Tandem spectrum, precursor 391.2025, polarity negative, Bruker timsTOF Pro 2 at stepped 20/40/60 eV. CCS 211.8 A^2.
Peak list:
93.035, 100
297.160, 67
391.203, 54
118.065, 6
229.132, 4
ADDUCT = [M-H]-
NEUTRAL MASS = 392.2100
FORMULA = C24H28N2O3
FRAGMENTS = 297.160 C18H21N2O2-, 118.065 C8H8N-, 93.035 C6H5O-
SMILES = O=C(NCc1ccc(COc2ccccc2)cc1)C1CCN(C(=O)C2CC2)CC1
